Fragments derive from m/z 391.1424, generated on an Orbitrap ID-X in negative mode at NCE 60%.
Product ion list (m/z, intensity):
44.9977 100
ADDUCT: [M+HCOO]-
CANDIDATE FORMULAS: C16H27Cl2F3 (0.0 ppm), C17H19FN4O3 (+0.2 ppm), C15H21F3N4S (+0.9 ppm), C14H23ClF4N2O (+2.0 ppm), C14H20F2N4O4 (-3.1 ppm); 36 CHNOPSFCl formulas within 5 ppm
FORMULA: C17H19FN4O3
SMILES: CC(=O)N1CCN(C(=O)Cn2cnc3cc(F)c(C)cc3c2=O)CC1
